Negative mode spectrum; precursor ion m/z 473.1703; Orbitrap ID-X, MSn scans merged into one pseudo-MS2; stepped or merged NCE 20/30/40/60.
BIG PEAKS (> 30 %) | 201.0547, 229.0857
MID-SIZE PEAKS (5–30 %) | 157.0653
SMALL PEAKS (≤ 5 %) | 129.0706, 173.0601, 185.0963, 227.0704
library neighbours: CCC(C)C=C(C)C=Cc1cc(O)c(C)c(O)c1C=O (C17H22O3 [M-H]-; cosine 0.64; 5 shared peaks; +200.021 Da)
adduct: [M-H]-
candidate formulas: C21H31ClN2O8 (+1.4 ppm), C18H33F2N2O6PS (+2.3 ppm), C27H26N2O6 (-3.2 ppm), C26H32FO3PS (-3.8 ppm), C20H26N8O4S (-4.6 ppm); 139 CHNOPSFCl formulas within 5 ppm
formula: C27H26N2O6
fragments: 229.0857 C14H13O3-, 201.0547 C12H9O3-, 157.0653 C11H9O-
class: Carboxylic acids and derivatives
smiles: Cc1c(OCC(=O)NC(Cc2c[nH]c3ccccc23)C(=O)O)ccc2c3c(c(=O)oc12)CCCC3
name: EiM07-17243
